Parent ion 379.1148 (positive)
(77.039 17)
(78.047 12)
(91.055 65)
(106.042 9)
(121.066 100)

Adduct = [M+H]+
Formula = C18H22N2O3S2
Fragments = 121.066 C8H9O+, 106.042 C7H6O+, 91.055 C7H7+, 78.047 C6H6+, 77.039 C6H5+
Rdbe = 9
Groups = methoxy, sulfonamide, thioether, benzene ring, pyridine, piperidine
Smiles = COc1cccc(CSc2ccc(S(=O)(=O)N3CCCCC3)cn2)c1
Name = 2-{[(3-methoxyphenyl)methyl]sulfanyl}-5-(piperidine-1-sulfonyl)pyridine
Instrument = Bruker timsTOF Pro 2
Collision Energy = 60 eV
Ccs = 189.2
